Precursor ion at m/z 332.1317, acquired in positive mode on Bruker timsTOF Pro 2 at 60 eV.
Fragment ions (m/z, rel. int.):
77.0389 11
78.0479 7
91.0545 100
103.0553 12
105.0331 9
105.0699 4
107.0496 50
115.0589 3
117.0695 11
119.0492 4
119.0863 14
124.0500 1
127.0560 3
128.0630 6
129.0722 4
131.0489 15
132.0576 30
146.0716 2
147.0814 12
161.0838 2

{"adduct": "[M+H]+", "formula": "C18H21NO3S", "smiles": "Cc1ccc(S(=O)(=O)NCC2CCOc3ccccc32)cc1C"}
